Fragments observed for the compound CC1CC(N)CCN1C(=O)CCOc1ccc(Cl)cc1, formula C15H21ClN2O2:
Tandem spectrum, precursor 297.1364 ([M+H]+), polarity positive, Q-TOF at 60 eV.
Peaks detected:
strong (>30%): 111.000
medium (5-30%): 77.039 141.011 125.016 113.015 98.097 102.048
weak (<5%): 130.043 139.005
